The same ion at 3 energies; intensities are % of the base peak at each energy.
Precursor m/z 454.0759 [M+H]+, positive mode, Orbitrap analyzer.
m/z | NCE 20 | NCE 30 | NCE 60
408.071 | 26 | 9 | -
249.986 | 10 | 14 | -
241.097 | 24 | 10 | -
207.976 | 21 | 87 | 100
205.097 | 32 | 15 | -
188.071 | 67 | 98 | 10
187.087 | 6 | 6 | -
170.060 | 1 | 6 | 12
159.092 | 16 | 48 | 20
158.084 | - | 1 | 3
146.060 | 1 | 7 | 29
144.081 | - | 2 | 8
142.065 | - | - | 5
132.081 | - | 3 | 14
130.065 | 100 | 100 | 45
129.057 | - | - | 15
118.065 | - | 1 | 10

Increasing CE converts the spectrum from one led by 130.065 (C9H8N+) to one led by 207.976 (C9H7BrN+).
Q: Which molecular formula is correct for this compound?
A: C22H20BrN3O3
Q: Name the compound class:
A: Carboxylic acids and derivatives
Q: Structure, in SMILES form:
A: O=C(CCn1ccc2ccc(Br)cc21)NC(Cc1c[nH]c2ccccc12)C(=O)O
